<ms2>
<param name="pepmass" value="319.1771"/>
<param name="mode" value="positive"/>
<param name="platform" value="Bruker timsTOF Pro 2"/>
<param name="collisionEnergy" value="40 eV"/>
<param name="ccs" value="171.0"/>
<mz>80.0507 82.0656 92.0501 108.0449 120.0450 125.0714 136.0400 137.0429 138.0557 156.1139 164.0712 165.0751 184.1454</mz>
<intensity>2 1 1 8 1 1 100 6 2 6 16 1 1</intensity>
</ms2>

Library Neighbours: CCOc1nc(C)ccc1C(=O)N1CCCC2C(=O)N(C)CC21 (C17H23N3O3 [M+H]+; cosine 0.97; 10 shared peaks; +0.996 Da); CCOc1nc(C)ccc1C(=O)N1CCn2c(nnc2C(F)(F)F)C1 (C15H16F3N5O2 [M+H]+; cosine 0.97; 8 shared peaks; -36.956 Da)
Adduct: [M+H]+
Formula: C16H22N4O3
Fragments: 164.0712 C9H10NO2+, 156.1139 C7H14N3O+, 136.0400 C7H6NO2+, 108.0449 C6H6NO+
Smiles: CCOc1nc(C)ccc1C(=O)N1CCC2C(C1)NC(=O)N2C
